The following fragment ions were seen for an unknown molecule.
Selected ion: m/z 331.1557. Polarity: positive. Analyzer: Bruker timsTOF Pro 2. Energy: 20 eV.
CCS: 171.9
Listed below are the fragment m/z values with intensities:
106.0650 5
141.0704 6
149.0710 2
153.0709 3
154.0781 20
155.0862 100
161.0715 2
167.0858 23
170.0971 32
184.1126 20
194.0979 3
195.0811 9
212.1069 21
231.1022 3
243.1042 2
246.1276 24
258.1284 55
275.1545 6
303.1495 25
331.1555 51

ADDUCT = [M+H]+
PRECURSOR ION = C20H19N4O+
FRAGMENTS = 212.1069 C14H14NO+; 184.1126 C13H14N+; 170.0971 C12H12N+; 155.0862 C12H11+; 154.0781 C12H10+
FORMULA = C20H18N4O
RDBE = 14
SMILES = O=C(Cn1nnc2ccccc21)NCCc1cccc2ccccc12
